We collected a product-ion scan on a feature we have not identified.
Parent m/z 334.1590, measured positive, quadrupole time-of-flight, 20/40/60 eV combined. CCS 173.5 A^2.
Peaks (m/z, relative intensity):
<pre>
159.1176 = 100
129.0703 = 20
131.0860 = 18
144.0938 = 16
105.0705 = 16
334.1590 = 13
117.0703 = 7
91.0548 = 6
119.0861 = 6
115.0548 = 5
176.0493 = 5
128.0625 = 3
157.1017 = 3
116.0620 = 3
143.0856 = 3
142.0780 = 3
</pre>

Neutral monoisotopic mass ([M+H]+): 334.1590 - 1.0073 = 333.1517 Da
Taking C17H23N3O2S from the 47 candidates at 10 ppm (+1.9 ppm error, RDBE 8).
Given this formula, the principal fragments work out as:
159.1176 C12H15+, loss of C5H9N3O2S
144.0938 C11H12+, loss of C6H12N3O2S
131.0860 C10H11+, loss of C7H13N3O2S
129.0703 C10H9+, loss of C7H15N3O2S
105.0705 C8H9+, loss of C9H15N3O2S
Rough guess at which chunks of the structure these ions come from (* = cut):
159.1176 *Cc1cccc(C)c1CC(*)(C)C
144.0938 *c1cccc(C)c1CC(*)(C)C
Formula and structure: C17H23N3O2S; Cc1cccc2c1CC(C)(C)N(S(=O)(=O)c1cn(C)c(C)n1)C2
